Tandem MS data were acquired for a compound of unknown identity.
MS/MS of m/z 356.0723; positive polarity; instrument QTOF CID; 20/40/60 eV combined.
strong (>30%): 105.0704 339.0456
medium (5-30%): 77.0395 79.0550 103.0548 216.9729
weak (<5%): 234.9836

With [M+NH4]+ as the ion type, we get M = 356.0723 - 18.0338 = 338.0385.
formula_candidates=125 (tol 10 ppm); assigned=C16H15ClO4S; error=+1.5 ppm; rdbe=9
Major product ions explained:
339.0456 C16H16ClO4S+, loss of ammonia from the adduct (H3N)
234.9836 C8H8ClO4S+, loss of C8H11N
216.9729 C8H6ClO3S+, loss of C8H13NO
105.0704 C8H9+, loss of C8H10ClNO4S
103.0548 C8H7+, loss of C8H12ClNO4S
79.0550 C6H7+, loss of C10H12ClNO4S
77.0395 C6H5+, loss of C10H14ClNO4S; phenyl
Bond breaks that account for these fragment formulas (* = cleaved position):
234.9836 *S(=O)(=O)c1cc2c(cc1Cl)OCCO2
105.0704 *CCc1ccccc1
103.0548 *CCc1ccccc1
79.0550 *c1ccccc1
So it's c1c2c(cc(Cl)c1S(=O)(=O)CCc1ccccc1)OCCO2, which fits C16H15ClO4S.
